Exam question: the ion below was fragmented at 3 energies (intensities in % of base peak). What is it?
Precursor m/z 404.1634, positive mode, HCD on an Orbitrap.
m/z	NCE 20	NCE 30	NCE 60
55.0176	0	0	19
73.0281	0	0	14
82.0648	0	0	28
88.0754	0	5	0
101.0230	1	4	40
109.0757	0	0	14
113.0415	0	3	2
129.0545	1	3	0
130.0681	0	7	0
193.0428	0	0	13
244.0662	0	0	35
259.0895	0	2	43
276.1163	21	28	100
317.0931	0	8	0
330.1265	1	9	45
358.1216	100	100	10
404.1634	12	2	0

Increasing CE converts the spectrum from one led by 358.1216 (C18H20N3O3S+) to one led by 276.1163 (C14H18N3OS+).
1. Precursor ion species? [M+H]+
2. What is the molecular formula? C20H25N3O4S
3. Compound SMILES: CCOC(=O)CCC(=O)N1CCC(c2nnc(-c3ccccc3OC)s2)CC1
